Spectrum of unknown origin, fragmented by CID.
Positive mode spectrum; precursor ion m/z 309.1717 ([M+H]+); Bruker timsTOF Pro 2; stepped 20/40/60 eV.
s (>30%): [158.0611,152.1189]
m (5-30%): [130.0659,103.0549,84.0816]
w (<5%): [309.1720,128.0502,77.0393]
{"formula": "C18H20N4O", "smiles": "Cc1[nH]c2ccccc2c1C(=O)N1CCCC(n2cccn2)C1"}
